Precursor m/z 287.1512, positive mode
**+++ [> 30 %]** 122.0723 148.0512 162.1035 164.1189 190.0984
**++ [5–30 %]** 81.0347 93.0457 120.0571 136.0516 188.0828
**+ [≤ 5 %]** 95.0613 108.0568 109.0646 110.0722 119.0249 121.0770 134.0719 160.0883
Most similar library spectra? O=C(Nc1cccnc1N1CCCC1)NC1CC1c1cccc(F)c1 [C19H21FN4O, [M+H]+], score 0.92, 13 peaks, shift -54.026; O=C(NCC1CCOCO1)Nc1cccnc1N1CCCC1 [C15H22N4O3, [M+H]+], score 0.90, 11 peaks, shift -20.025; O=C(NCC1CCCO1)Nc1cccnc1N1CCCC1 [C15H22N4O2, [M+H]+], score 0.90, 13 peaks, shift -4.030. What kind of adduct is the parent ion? [M+H]+. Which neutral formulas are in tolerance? C10H21F3N4S (+0.1 ppm), C13H23N2O3P (-2.5 ppm), C15H18N4O2 (+3.3 ppm), C12H22ClF3N2 (+5.5 ppm), C10H16F2N8 (-9.3 ppm); 22 CHNOPSFCl formulas within 10 ppm. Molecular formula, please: C15H18N4O2. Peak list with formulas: 190.0984 C10H12N3O+; 164.1189 C9H14N3+; 148.0512 C7H6N3O+. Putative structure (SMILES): O=C(NCc1ccoc1)Nc1cccnc1N1CCCC1. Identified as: 3-[(furan-3-yl)methyl]-1-[2-(pyrrolidin-1-yl)pyridin-3-yl]urea. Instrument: Bruker timsTOF Pro 2. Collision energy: 40 eV. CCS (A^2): 166.7.
